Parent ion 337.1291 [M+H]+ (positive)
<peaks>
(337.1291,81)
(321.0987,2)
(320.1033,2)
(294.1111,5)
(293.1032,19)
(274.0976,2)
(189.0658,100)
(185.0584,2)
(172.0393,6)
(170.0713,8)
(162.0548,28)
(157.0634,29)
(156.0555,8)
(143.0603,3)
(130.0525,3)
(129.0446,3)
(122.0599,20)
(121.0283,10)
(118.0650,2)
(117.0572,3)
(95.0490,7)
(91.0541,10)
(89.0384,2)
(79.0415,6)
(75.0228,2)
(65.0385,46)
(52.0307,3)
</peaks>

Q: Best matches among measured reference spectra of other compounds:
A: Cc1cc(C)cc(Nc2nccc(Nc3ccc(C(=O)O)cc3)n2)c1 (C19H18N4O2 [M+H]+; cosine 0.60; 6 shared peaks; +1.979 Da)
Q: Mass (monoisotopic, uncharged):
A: 336.1222
Q: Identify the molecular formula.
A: C18H16N4O3
Q: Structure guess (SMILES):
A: COc1ccc(Nc2nccc(Nc3cccc(C(=O)O)c3)n2)cc1
Q: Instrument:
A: Orbitrap ID-X, MSn scans merged into one pseudo-MS2
Q: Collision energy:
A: stepped or merged NCE 20/40/60
